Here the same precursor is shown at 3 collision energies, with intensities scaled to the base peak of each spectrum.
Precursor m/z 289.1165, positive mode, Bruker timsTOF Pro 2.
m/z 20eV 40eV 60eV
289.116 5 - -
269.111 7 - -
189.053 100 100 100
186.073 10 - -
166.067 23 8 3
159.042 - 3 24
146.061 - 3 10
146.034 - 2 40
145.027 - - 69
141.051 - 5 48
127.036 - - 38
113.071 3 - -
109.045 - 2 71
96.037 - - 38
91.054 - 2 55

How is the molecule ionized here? [M+H]+. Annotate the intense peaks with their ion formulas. 189.053 C9H8F3O+, 159.042 C8H6F3+, 146.034 C7H5F3+, 145.027 C7H4F3+, 141.051 C8H7F2+, 127.036 C7H5F2+, 91.054 C7H7+. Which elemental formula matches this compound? C13H15F3N2O2. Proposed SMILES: COc1ccc(CNC(=O)NC2CC2)c(C(F)(F)F)c1.
